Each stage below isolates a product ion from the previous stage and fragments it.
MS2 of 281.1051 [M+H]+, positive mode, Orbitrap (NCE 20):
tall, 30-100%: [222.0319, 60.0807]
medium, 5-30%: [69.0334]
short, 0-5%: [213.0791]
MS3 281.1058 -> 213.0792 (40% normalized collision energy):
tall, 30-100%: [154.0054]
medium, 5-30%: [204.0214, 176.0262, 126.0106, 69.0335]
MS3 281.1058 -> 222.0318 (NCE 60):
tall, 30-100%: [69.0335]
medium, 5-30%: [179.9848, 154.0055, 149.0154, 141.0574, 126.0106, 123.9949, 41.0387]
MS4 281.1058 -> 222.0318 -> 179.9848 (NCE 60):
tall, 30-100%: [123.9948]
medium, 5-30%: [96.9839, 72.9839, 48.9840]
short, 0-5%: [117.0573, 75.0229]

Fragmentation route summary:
C14H18ClN2O2+ -(C4H4O)-> C10H14ClN2O+
C14H18ClN2O2+ -(C3H9N)-> C11H9ClNO2+ -(C3H6)-> C8H3ClNO2+
Formula: C14H17ClN2O2
Smiles: N(C(=O)C1CC1)c1cc(Cl)ccc1C(=O)NC(C)C
